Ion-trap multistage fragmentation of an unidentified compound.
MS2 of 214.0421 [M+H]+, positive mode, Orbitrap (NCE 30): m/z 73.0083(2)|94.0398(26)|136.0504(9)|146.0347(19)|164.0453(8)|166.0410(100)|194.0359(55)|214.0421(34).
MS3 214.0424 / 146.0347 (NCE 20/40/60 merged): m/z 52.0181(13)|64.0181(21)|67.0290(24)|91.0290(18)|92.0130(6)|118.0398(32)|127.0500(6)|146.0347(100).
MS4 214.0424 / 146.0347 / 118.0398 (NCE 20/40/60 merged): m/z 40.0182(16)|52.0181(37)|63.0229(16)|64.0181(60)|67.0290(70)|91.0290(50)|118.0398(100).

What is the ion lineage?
C8H6F2N3O2+, minus CH2F2O gives C7H4N3O+, minus CO gives C6H4N3+
{"formula": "C8H5F2N3O2", "smiles": "c1cnn2c(C(F)F)c(C(=O)O)cnc12"}
